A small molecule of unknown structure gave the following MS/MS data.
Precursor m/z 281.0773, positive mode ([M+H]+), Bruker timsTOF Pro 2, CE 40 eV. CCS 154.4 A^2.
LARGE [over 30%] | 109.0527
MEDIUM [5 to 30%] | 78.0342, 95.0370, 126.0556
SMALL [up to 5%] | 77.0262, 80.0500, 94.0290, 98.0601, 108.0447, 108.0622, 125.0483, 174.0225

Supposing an [M+H]+ ion, M works out to 281.0773 - 1.0073 = 280.0700 Da.
45 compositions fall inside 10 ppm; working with C10H14F2N2O3S (+2.5 ppm; RDBE 4).
Interpreting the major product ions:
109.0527 C6H7NO+, loss of C4H8F2NO2S
108.0447 C6H6NO+, loss of C4H9F2NO2S
95.0370 C5H5NO+, loss of C5H10F2NO2S
80.0500 C5H6N+, loss of C5H9F2NO3S
78.0342 C5H4N+, loss of C5H11F2NO3S
Result: N-(2,2-difluoroethyl)-N-ethyl-6-methoxypyridine-3-sulfonamide | C10H14F2N2O3S | c1nc(OC)ccc1S(=O)(=O)N(CC)CC(F)F
